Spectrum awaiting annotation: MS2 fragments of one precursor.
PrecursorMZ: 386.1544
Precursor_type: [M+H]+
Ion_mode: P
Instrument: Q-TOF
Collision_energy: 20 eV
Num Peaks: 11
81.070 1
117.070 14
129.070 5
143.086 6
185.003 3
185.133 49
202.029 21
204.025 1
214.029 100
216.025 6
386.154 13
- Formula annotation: C20H23N3O3S
- Unsaturation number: 11
- Write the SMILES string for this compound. NS(=O)(=O)c1ccc(C(=O)N2CC3(CCCCC3)C2c2ccccc2)nc1
